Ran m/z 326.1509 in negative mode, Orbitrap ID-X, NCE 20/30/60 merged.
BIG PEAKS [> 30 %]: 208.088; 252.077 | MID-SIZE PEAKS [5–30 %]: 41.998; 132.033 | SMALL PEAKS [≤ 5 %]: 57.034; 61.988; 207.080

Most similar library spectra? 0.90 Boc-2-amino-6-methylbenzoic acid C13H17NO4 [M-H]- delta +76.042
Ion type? [M-H]-
Monoisotopic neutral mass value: 327.1583
Candidate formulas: C18H21N3O3 (-0.4 ppm), C11H21N9OS (-2.4 ppm), C12H22N7O2P (+2.8 ppm), C13H24F3N3OS (-3.2 ppm), C12H27Cl2N5O (-3.3 ppm); 17 CHNOPSFCl formulas within 5 ppm
Formula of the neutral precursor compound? C18H21N3O3
Can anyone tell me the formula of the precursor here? C18H20N3O3-
Determine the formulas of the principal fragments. 252.077 C14H10N3O2-, 208.088 C13H10N3-, 207.080 C13H9N3-, 132.033 C7H4N2O-, 41.998 CNO-
Candidate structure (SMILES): CC(C)(C)OC(=O)Nc1ccccc1NC(=O)c1ccc(N)cc1
